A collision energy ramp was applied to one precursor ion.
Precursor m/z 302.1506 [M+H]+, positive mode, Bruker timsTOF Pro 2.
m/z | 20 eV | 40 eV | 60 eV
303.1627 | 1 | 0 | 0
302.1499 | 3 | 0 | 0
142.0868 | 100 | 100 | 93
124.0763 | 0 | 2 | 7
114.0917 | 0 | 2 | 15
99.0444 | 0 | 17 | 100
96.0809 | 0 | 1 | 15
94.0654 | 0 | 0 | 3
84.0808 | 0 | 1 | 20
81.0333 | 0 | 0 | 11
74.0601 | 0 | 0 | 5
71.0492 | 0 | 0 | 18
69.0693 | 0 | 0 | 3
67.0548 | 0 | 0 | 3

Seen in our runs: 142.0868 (C7H12NO2+) tops the low-energy scan, 99.0444 (C5H7O2+) tops the high-energy scan.
fragments: 142.0868 C7H12NO2+; 114.0917 C6H12NO+; 99.0444 C5H7O2+; 96.0809 C6H10N+; 84.0808 C5H10N+; 81.0333 C5H5O+; 71.0492 C4H7O+
formula: C16H19N3O3
smiles: Cc1ccc(-c2noc(CN3CCCC(C(=O)O)C3)n2)cc1
